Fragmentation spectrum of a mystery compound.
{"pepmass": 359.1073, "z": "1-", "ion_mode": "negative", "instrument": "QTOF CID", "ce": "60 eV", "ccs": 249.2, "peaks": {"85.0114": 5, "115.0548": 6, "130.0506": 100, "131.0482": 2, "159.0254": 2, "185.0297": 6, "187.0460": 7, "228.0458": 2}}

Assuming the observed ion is [M-H]-, M is 359.1073 + 1.0073 = 360.1146 Da.
Taking C18H20N2O4S from the 105 candidates at 10 ppm (+0.6 ppm error, RDBE 10).
Consistent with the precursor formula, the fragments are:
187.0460 C11H9NS-, loss of C7H10NO4
130.0506 C5H8NO3-, loss of C13H11NOS
Product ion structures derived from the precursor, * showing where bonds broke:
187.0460 *c1sc(C)nc1-c1ccc(C)cc1
130.0506 *N1CCOC(C(=O)O)C1
Assigned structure s1c(C)nc(-c2ccc(C)cc2)c1CC(=O)N1CCOC(C(=O)O)C1; molecular formula C18H20N2O4S.
